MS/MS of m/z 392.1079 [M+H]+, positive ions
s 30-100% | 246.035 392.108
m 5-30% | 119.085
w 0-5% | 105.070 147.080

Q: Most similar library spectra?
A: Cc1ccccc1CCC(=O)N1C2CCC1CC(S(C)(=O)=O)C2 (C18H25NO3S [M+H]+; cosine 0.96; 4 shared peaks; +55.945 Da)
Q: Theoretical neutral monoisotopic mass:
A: 391.1009
Q: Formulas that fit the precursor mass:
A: C20H22ClNO3S (-0.7 ppm), C18H16ClF2N5O (-1.3 ppm), C15H23Cl2N5OS (+1.5 ppm), C13H25Cl2FN3O3P (+3.0 ppm), C21H17N3O3S (+4.0 ppm); 72 CHNOPSFCl formulas within 5 ppm
Q: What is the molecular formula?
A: C20H22ClNO3S
Q: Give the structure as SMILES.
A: Cc1ccccc1CCC(=O)N1CCC(S(=O)(=O)c2ccc(Cl)cc2)C1
Q: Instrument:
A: Orbitrap ID-X
Q: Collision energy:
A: NCE 20%
